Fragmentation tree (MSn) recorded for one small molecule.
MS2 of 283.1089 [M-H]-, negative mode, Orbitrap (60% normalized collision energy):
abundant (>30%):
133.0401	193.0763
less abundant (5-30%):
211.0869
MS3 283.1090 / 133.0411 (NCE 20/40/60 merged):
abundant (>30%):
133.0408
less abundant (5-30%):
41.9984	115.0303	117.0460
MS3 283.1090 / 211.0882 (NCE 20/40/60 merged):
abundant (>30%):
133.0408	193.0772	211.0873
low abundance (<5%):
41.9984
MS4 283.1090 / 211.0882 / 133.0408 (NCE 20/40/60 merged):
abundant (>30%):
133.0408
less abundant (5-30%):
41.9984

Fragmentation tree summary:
C16H15N2O3-, minus C9H10O2 gives C7H5N2O-
C16H15N2O3-, minus C3H4O2 gives C13H11N2O-, minus C6H6 gives C7H5N2O-
Molecular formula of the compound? C16H16N2O3. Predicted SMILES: COCC(=O)Nc1ccccc1NC(=O)c1ccccc1.
